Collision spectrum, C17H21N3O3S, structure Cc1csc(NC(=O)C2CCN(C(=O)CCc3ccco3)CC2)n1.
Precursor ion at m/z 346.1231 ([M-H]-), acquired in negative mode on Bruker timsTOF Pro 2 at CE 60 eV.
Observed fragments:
'68.0010': 0.02,
'95.0504': 0.16 "C6H7O-",
'97.9946': 0.11 "C3H2N2S-",
'112.0100': 0.18 "C4H4N2S-",
'113.0186': 0.09 "C4H5N2S-",
'150.0671': 0.76,
'152.0830': 1.00,
'274.1209': 0.25
